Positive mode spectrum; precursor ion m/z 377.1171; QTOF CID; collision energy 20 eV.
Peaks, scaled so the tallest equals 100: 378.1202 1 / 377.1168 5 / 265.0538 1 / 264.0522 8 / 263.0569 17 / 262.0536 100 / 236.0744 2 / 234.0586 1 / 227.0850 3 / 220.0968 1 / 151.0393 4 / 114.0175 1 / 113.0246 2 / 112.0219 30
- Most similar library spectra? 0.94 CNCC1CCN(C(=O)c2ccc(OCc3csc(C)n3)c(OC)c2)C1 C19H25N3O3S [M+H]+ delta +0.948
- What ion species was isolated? [M+H]+
- Elemental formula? C18H20N2O5S
- Exercise: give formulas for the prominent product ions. 262.0536 C13H12NO3S+, 151.0393 C8H7O3+, 112.0219 C5H6NS+
- Which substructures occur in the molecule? carboxylic acid, amide, methoxy, benzene ring, pyrrolidine, thiazole
- Putative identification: (2R)-1-{3-methoxy-4-[(2-methyl-1,3-thiazol-4-yl)methoxy]benzoyl}pyrrolidine-2-carboxylic acid
- Deduced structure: COc1cc(C(=O)N2CCCC2C(=O)O)ccc1OCc1csc(C)n1
